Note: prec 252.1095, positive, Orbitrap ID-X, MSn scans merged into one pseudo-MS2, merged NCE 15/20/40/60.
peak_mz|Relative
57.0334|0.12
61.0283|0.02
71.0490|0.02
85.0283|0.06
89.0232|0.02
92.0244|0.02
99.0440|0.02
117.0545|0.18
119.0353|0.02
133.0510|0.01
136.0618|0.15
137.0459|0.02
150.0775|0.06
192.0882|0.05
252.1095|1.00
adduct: [M+H]+
candidate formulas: C10H13N5O3 (+1.5 ppm), C8H15F2N5S (+2.4 ppm), C7H14FN5O4 (-3.0 ppm); 4 CHNOPSFCl formulas within 5 ppm
formula: C10H13N5O3
fragments: 192.0882 C8H10N5O+; 150.0775 C6H8N5+; 136.0618 C5H6N5+; 117.0545 C5H9O3+; 85.0283 C4H5O2+; 57.0334 C3H5O+
rdbe: 7
class: Organoheterocyclic compounds > Imidazopyrimidines > Purines and purine derivatives
smiles: COC(=O)C(O)CCn1cnc2c(N)ncnc21
